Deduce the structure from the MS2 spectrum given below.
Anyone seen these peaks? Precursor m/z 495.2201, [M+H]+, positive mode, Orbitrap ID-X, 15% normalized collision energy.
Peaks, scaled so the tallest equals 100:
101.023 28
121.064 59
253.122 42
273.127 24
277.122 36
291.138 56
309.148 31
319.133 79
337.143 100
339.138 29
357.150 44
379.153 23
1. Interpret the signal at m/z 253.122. C17H17O2+
2. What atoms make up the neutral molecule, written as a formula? C26H32F2O7
3. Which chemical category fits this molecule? Steroids and steroid derivatives / Pregnane steroids
4. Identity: fluocinonide
5. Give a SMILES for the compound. C12(C(=O)COC(C)=O)OC(C)(C)OC1CC1C3CC(F)C4=CC(=O)C=CC4(C)C3(F)C(O)CC12C
